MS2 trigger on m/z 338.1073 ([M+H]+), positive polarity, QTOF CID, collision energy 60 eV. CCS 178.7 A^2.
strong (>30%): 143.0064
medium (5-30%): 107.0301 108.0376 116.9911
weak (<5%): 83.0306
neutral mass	337.0993
fragments	143.0064 C7H5ClF+, 108.0376 C7H5F+, 107.0301 C7H4F+
formula	C16H17ClFN3O2
groups	amide, tertiary amine, benzene ring, piperazine, aryl fluoride, aryl chloride
smiles	c1c(C)noc1C(=O)N1CCN(Cc2c(F)cccc2Cl)CC1
name	1-[(2-chloro-6-fluorophenyl)methyl]-4-(3-methyl-1,2-oxazole-5-carbonyl)piperazine
